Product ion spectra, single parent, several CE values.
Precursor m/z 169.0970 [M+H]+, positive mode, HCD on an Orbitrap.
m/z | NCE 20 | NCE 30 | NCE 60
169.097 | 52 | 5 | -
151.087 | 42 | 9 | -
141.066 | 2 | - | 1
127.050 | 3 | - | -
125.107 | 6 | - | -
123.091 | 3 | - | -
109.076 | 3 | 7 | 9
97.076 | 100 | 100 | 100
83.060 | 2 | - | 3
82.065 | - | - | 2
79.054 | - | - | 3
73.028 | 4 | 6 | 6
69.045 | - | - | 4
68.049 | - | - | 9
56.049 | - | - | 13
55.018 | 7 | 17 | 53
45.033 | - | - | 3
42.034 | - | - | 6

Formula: C8H12N2O2
Smiles: n1(CCC(=O)O)nc(C)cc1C
